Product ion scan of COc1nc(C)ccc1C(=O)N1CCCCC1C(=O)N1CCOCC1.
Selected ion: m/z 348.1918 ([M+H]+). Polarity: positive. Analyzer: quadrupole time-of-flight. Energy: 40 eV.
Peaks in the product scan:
peak_mz	Relative
84.0816	79
92.0503	27
120.0454	26
136.0401	208
150.0558	999
203.1193	52
219.1140	22
233.1299	27
247.1083	22
316.1662	61
Collision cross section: 183.6
